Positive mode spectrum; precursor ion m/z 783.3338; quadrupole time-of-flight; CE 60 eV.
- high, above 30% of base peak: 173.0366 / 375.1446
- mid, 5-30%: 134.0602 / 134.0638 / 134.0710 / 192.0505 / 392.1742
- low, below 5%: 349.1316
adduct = [2M+H]+
neutral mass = 391.1644
formula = C21H21N5O3
smiles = NC(=O)c1ccc(CN2CCN(C(=O)c3ccc(-c4ncon4)cc3)CC2)cc1
